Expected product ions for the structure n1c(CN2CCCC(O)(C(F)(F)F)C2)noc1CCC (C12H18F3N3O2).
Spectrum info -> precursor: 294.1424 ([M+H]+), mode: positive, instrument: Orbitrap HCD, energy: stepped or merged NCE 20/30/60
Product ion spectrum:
productMz: 182.0787 I: 100 id: C7H11F3NO+, productMz: 152.0682 I: 10 id: C6H9F3N+, productMz: 294.1427 I: 6 id: C12H19F3N3O2+, productMz: 91.0353 I: 6 id: C4H5F2+, productMz: 164.0683 I: 4 id: C7H9F3N+, productMz: 153.0658 I: 4, productMz: 139.0366 I: 4 id: C5H6F3O+, productMz: 44.0495 I: 4 id: C2H6N+, productMz: 124.0368 I: 3 id: C4H5F3N+, productMz: 115.0354 I: 2 id: C6H5F2+, productMz: 224.1007 I: 2 id: C8H13F3N3O+
